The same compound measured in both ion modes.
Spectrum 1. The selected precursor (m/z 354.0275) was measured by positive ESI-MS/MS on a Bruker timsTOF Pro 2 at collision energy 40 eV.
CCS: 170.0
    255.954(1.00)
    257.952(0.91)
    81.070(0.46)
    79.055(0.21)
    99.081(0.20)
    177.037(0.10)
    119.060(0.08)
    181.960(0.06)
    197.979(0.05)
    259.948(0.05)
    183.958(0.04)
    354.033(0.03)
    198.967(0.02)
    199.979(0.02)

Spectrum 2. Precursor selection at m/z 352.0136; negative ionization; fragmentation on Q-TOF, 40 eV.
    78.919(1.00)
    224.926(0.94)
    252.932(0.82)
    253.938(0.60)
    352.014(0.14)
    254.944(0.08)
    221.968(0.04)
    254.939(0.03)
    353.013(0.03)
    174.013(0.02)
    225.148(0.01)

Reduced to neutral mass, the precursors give 353.0202 from 354.0275 as [M+H]+, 353.0209 from 352.0136 as [M-H]-.
- Candidate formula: C14H16BrN3OS
- Fragment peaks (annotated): from the [M+H]+ precursor, 255.954 C8H7BrN3S+, 99.081 C6H11O+, 81.070 C6H9+, 79.055 C6H7+
- What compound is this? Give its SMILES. Brc1ccccc1-c1nnc(SCC2CCCCO2)[nH]1
